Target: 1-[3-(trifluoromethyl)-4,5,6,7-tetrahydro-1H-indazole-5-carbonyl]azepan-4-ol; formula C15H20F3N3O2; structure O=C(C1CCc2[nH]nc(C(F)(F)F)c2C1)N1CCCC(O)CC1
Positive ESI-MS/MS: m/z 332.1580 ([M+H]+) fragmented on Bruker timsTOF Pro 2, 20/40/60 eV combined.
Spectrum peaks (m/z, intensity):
INTENSE (over 30%): 98.0971	169.0581	189.0642	332.1582
MODERATE (5 to 30%): 96.0813	116.1076	272.1392	312.1528	314.1476
FAINT (up to 5%): 77.0396	91.0548	119.0599	120.0687	143.0437	147.0566	294.1435
CCS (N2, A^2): 171.5
